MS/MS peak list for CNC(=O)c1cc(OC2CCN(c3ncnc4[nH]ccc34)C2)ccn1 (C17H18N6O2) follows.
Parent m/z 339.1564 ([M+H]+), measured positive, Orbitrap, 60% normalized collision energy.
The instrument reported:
187.0976	100	C10H11N4+
172.0741	27	C9H8N4+
171.0663	8	C9H7N4+
170.0710	25	C10H8N3+
159.0662	63	C8H7N4+
158.0710	8	C9H8N3+
147.0663	9	C7H7N4+
136.0503	12
135.0550	19	C7H7N2O+
118.0397	26	C6H4N3+
112.0390	9
70.0648	57	C4H8N+
